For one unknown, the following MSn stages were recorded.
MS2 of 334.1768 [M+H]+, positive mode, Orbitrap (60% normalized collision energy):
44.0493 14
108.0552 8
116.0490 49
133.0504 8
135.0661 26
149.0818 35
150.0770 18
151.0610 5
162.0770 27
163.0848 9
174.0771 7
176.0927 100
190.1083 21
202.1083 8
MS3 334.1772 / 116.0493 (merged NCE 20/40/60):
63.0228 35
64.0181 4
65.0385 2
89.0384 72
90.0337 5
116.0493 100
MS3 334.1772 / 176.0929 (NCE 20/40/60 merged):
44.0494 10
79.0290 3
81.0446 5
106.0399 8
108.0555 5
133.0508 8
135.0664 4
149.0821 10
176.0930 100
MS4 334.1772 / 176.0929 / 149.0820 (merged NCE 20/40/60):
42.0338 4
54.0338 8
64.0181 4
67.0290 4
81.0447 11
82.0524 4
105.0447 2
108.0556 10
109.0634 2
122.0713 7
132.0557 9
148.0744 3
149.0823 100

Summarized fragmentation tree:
C18H20N7+, minus C10H14N6 gives C8H6N+
C18H20N7+, minus C10H10N2 gives C8H10N5+, minus CHN gives C7H9N4+
Q: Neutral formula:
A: C18H19N7
Q: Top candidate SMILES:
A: c1cc(CN2CCN(c3ncnc4ncn(C)c34)CC2)ccc1C#N
